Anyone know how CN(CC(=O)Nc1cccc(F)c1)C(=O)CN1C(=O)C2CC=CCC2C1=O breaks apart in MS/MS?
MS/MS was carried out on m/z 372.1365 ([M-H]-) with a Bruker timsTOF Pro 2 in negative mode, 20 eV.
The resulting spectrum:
+++ (over 30%): 181.0784 [C9H10FN2O-], 261.0889 [C13H13N2O4-], 372.1375 [C19H19FN3O4-]
++ (5 to 30%): 110.0405 [C6H5FN-], 150.0555 [C8H8NO2-]
+ (up to 5%): 207.0560
